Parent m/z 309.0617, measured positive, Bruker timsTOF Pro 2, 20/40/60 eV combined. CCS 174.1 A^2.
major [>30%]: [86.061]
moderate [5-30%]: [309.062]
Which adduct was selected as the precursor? [M+H]+
Neutral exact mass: 308.0539
Parent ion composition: C12H13ClF3N2O2+
Which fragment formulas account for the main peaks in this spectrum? 86.061 C4H8NO+
m/z 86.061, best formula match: C4H8NO+
What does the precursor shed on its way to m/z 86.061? C8H5ClF3NO
Determine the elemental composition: C12H12ClF3N2O2
Total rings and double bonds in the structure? 6
Functional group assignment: amide, secondary amine, benzene ring, morpholine, trifluoromethyl, aryl chloride
SMILES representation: O=C(Nc1ccc(Cl)c(C(F)(F)F)c1)C1COCCN1
Exam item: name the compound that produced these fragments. N-[4-chloro-3-(trifluoromethyl)phenyl]morpholine-3-carboxamide
